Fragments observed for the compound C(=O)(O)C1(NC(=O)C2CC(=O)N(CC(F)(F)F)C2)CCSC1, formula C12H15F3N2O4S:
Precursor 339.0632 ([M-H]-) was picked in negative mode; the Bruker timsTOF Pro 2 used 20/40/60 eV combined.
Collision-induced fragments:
96.0457: 243, 138.0558: 210, 160.0214: 49, 180.0277: 40,
229.0800: 157, 249.0863: 999, 295.0748: 60, 339.0641: 142
CCS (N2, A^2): 174.5
